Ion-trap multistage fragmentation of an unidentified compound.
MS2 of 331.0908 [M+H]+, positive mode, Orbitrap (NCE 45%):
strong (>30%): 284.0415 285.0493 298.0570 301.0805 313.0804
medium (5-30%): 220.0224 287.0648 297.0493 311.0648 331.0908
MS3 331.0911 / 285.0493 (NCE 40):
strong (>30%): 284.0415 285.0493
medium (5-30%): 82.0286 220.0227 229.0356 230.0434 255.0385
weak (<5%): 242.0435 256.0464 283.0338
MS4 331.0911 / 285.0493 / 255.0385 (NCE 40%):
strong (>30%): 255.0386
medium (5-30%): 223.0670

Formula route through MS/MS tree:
C17H16FN2O2S+, minus C2H6O gives C15H10FN2OS+, minus CH2O gives C14H8FN2S+
State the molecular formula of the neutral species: C17H15FN2O2S. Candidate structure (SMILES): O=c1[nH]c(C2CCOCC2)nc2cc(-c3ccc(F)cc3)sc12.
